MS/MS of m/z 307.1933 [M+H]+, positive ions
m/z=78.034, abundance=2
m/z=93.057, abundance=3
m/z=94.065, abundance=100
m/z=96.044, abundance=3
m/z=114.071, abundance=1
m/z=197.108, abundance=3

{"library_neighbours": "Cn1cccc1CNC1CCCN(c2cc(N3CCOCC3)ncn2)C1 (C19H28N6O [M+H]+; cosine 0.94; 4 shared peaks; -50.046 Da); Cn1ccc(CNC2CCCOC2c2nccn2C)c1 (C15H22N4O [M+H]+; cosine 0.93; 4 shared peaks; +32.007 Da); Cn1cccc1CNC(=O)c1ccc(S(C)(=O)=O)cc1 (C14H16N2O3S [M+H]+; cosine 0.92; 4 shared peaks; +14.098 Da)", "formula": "C16H23FN4O", "fragments": "96.044 C5H6NO+; 94.065 C6H8N+", "smiles": "Cc1cc(CN2CC(F)CC2CNCc2ccn(C)c2)on1", "instrument": "Bruker timsTOF Pro 2", "collision_energy": "40 eV", "ccs": "168.6"}
